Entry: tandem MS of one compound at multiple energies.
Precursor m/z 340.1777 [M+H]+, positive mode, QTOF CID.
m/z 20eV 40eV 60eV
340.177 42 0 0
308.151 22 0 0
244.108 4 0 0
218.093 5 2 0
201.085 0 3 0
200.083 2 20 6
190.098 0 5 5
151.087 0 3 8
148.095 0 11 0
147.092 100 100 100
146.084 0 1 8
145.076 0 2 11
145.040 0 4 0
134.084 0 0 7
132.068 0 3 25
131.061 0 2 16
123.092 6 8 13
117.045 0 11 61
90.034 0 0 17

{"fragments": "308.151 C17H18N5O+; 200.083 C11H10N3O+; 147.092 C9H11N2+; 145.076 C9H9N2+; 132.068 C8H8N2+; 131.061 C8H7N2+; 123.092 C7H11N2+; 117.045 C7H5N2+", "formula": "C18H21N5O2", "smiles": "COC1CC(c2nc(C)c(C)[nH]2)N(C(=O)c2cc(C)c(C#N)cn2)C1"}
